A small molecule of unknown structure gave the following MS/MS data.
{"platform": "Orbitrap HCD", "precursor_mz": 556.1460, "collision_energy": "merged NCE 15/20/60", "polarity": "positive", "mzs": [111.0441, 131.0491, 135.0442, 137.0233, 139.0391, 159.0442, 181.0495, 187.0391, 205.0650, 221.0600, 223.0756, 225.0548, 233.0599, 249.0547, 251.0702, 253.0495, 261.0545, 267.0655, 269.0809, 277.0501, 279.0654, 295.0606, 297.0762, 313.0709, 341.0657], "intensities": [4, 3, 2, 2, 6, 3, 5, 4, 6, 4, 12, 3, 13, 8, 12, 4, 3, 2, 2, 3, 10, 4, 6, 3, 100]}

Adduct [M+NH4]+ -> M = 556.1460 - 18.0338 = 538.1122 Da
Formula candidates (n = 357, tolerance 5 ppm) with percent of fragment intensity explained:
C26H20F2N4O5S -0.1 ppm, 100%
C18H16F2N10O8 +0.2 ppm, 100%
C24H22F4N4O2S2 +0.3 ppm, 100%
C28H26O7S2 +0.3 ppm, 100%
C27H22O12 +1.9 ppm, 100%
Parsimony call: C27H22O12 (+1.9 ppm, RDBE 17) beats C28H26O7S2, which covers the fragments equally but needs more heteroatom kinds.
Breaking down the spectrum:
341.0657 C18H13O7+, loss of C9H13NO5
279.0654 C17H11O4+, loss of C10H15NO8
251.0702 C16H11O3+, loss of C11H15NO9
249.0547 C16H9O3+, loss of C11H17NO9
233.0599 C16H9O2+, loss of C11H17NO10
223.0756 C15H11O2+, loss of C12H15NO10
139.0391 C7H7O3+, loss of C20H19NO9
Annotated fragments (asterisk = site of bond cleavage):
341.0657 *C(=O)C1c2c(C=CC(=O)O)ccc(O)c2OC1c1ccc(O)c(O)c1
139.0391 *OC(*)c1ccc(O)c(O)c1
Any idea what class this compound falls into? Phenylpropanoids and polyketides / 2-arylbenzofuran flavonoids
Formula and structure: C27H22O12; c1(O)cc(C2Oc3c(O)ccc(C=CC(=O)O)c3C2C(=O)OC(Cc2ccc(O)c(O)c2)C(=O)O)ccc1O
